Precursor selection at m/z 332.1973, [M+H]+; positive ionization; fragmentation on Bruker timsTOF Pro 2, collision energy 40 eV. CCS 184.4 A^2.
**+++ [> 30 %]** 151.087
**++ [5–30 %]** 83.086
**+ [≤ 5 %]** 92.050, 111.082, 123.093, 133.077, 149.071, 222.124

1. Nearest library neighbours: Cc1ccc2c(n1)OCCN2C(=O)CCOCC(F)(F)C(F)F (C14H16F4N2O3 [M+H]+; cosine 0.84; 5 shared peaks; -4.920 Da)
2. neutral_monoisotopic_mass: 331.1896
3. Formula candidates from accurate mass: C9H27FN7O3P (+1.0 ppm), C18H25N3O3 (+1.3 ppm), C15H26FN3O4 (-2.1 ppm), C16H22FN7 (-6.2 ppm); 24 CHNOPSFCl formulas within 10 ppm
4. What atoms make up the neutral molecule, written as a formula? C18H25N3O3
5. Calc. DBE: 8
6. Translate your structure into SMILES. Cc1ccc2c(n1)OCCN2C(=O)C(C)NC(=O)C1CCCCC1
